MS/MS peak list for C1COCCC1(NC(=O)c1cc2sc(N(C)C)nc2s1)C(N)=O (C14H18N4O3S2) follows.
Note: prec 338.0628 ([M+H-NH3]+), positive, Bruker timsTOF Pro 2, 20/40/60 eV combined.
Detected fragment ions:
SMALL [≤ 5 %]: [112.9519,131.0860,139.0335,185.0015]
MEDIUM [5–30 %]: [88.0213,183.0052,212.9963,338.0649]
LARGE [> 30 %]: [211.0001]
CCS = 177.9
